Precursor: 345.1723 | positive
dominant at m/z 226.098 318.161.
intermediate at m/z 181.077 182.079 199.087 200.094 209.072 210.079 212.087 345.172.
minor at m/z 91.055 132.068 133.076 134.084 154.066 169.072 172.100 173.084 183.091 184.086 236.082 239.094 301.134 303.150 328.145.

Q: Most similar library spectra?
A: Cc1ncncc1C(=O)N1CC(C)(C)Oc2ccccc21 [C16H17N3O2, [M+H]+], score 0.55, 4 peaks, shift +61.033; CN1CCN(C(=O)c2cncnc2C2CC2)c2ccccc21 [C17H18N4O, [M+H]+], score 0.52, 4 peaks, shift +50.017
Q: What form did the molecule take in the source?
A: [M+H]+
Q: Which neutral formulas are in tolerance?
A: C21H20N4O (+3.8 ppm), C13H24N6O3S (+5.7 ppm), C18H24N4OS (-6.0 ppm); 51 CHNOPSFCl formulas within 10 ppm
Q: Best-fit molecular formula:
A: C21H20N4O
Q: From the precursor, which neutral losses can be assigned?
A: H3N (ammonia) to 328.145
Q: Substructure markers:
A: 91.055 = benzyl/tropylium
Q: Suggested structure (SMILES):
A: Cc1ncncc1C(=O)N1CCN(Cc2ccccc2)c2ccccc21
Q: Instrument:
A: Bruker timsTOF Pro 2
Q: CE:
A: stepped 20/40/60 eV
